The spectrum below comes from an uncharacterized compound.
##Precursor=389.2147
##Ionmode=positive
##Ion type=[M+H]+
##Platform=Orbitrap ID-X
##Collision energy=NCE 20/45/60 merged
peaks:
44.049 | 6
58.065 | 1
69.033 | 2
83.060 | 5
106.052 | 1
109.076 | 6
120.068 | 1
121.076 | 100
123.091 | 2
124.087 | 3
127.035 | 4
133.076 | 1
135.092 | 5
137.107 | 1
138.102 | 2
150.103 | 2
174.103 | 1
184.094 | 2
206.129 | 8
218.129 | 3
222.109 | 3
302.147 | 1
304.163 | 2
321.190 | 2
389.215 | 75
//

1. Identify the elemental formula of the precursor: C21H27F2N4O+
2. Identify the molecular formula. C21H26F2N4O
3. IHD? 10
4. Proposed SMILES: C1(C(=O)NC2CN(CCCc3c(F)cccc3F)CC2c2nccn2C)CC1
